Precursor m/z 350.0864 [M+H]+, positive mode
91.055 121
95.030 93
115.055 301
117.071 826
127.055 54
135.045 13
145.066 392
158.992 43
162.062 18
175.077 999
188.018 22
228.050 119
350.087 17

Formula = C17H16FNO4S
Fragments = 228.050 C10H11FNO2S+, 158.992 C6H4FO2S+, 95.030 C6H4F+
Groups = sulfonamide; benzene ring; pyrrolidine; aryl fluoride
Smiles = O=S(=O)(c1cccc(F)c1)N1CCCC1c1ccc2c(c1)OCO2
Instrument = Bruker timsTOF Pro 2
Collision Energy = stepped 20/40/60 eV
Ccs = 169.3
